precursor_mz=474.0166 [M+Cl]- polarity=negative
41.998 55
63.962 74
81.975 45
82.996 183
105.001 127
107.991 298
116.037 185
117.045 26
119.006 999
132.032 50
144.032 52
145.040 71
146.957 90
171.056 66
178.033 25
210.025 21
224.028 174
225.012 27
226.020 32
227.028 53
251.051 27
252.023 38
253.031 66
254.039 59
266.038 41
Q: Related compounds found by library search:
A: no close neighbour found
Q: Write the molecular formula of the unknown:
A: C18H15F2N3O4S2
Q: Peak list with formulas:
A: 145.040 C8H5N2O-; 119.006 C3HF2N2O-; 116.037 C7H4N2-; 107.991 C5H2NS-; 105.001 C3H5O2S-; 82.996 C4H3S-; 63.962 O2S-; 41.998 CNO-
Q: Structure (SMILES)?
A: CC1CC(NC(=O)c2ccc(-c3noc(C(F)F)n3)cc2)c2ccsc2S1(=O)=O
Q: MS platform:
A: Orbitrap ID-X
Q: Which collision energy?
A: NCE 60%
